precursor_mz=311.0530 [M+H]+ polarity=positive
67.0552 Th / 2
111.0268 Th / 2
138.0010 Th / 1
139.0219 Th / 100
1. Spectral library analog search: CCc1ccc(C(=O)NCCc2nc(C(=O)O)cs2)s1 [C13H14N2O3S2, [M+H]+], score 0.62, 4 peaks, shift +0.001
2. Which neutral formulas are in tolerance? C13H14N2O3S2 (+3.7 ppm), C17H10O6 (-6.5 ppm), C14H7FN6S (+6.5 ppm), C13H8F6O2 (+9.3 ppm); 86 CHNOPSFCl formulas within 10 ppm
3. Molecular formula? C13H14N2O3S2
4. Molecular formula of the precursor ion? C13H15N2O3S2+
5. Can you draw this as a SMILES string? Cc1cc(C(=O)NCc2nc(C(=O)O)c(C)s2)sc1C
6. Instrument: Bruker timsTOF Pro 2
7. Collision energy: 40 eV
8. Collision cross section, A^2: 172.1
